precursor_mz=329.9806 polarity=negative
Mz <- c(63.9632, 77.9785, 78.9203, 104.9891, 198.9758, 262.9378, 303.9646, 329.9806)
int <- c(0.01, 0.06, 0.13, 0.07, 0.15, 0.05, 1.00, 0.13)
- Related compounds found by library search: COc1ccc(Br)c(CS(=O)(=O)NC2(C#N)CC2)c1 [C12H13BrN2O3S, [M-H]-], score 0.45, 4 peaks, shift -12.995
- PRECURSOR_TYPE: [M-H]-
- Monoisotopic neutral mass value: 330.9878
- Formula: C12H14BrNO3S
- Molecular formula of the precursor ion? C12H13BrNO3S-
- For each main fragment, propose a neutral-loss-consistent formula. 303.9646 C10H11BrNO3S-, 262.9378 C8H8BrO3S-, 198.9758 C8H8BrO-, 104.9891 C2H3NO2S-, 78.9203 Br-, 77.9785 CH2O2S-
- Rings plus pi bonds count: 6
- Molecular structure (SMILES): C#CC(C)NS(=O)(=O)Cc1cc(OC)ccc1Br
- Which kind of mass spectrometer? Bruker timsTOF Pro 2
- Which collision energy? 20/40/60 eV combined
- CCS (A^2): 160.9
